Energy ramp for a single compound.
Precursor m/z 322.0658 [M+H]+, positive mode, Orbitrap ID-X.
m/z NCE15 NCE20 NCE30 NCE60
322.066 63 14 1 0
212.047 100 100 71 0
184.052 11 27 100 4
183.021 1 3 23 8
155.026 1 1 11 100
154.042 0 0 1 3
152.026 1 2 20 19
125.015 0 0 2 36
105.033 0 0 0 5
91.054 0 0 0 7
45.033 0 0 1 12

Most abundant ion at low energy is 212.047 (C10H11ClNO2+); at high energy it is 155.026 (C8H8ClO+).
Give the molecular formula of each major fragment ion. 212.047 C10H11ClNO2+; 184.052 C9H11ClNO+; 183.021 C9H8ClO2+; 155.026 C8H8ClO+; 152.026 C8H7ClN+; 125.015 C7H6Cl+; 45.033 C2H5O+
Identify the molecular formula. C16H16ClNO2S
Exam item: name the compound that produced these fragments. clopidogrel
Suggested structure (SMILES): COC(=O)C(c1ccccc1Cl)N1CCc2sccc2C1
